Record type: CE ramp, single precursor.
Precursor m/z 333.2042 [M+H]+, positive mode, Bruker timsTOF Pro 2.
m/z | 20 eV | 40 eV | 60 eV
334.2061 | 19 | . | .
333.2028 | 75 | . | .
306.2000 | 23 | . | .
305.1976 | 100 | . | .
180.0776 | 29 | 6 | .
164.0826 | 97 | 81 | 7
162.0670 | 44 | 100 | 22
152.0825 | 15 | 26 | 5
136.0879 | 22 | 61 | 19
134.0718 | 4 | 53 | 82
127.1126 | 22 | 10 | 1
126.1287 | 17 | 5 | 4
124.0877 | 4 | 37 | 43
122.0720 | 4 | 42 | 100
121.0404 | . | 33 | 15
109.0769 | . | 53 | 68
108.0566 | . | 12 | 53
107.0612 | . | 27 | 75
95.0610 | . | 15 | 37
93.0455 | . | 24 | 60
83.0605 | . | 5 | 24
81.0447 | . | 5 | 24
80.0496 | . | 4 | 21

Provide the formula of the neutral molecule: C16H24N6O2
Any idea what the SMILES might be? Cc1c(C(=O)N2CCCC2(C)CCCO)nnn1-c1ccn(C)n1
